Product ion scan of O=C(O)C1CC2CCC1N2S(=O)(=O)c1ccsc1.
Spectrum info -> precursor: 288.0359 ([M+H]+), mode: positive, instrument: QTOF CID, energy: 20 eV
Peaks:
- 5-30%: 81.0709 [C6H9+] 123.0687 [C7H9NO+] 206.0643 213.9999 [C8H8NO2S2+] 242.0310 [C10H12NO2S2+] 288.0363 [C11H14NO4S2+]
- above 30% of base peak: 146.9575 [C4H3O2S2+] 270.0259 [C11H12NO3S2+]
